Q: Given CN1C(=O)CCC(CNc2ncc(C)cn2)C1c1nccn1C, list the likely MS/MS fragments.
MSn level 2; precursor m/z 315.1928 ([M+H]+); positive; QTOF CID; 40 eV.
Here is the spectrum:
STRONG	122.072 [C6H8N3+] / 163.087 [C9H11N2O+]
MEDIUM	95.061 [C5H7N2+] / 96.081 [C6H10N+] / 121.077 [C7H9N2+] / 124.077 [C7H10NO+] / 133.077 [C8H9N2+] / 135.093 [C8H11N2+] / 176.119 [C10H14N3+] / 194.130 [C10H16N3O+]
WEAK	83.061 [C4H7N2+] / 93.045 [C5H5N2+] / 147.093 [C9H11N2+] / 174.104 [C10H12N3+] / 175.087 [C10H11N2O+] / 202.098 [C11H12N3O+] / 206.129 [C11H16N3O+]
CCS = 173.4
